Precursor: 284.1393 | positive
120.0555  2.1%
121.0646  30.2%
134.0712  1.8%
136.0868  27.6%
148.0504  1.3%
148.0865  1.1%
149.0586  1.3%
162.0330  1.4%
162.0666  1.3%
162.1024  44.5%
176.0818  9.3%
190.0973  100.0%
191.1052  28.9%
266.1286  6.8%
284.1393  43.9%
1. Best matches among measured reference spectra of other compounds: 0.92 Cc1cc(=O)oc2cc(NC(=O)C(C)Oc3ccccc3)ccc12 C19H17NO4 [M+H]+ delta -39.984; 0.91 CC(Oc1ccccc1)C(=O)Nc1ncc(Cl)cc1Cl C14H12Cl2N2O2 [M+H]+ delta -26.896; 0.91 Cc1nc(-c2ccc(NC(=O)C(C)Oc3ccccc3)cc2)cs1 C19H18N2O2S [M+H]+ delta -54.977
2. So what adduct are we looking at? [M+H]+
3. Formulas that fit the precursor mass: C16H17N3O2 (-0.2 ppm), C7H19FN7O2P (-0.6 ppm), C8H21N5O4S (+2.1 ppm), C9H17N9S (-2.6 ppm), C11H17F4N3O (+4.4 ppm); 11 CHNOPSFCl formulas within 5 ppm
4. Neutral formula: C16H17N3O2
5. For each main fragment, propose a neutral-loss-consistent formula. 191.1052 C10H13N3O+, 190.0973 C10H12N3O+, 162.1024 C9H12N3+, 136.0868 C7H10N3+, 121.0646 C8H9O+
6. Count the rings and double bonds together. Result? 10
7. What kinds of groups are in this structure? amide, benzene ring
8. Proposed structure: CC(Oc1ccccc1)C(=O)Nc1nccnc1C1CC1
9. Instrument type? Orbitrap ID-X
10. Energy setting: NCE 20
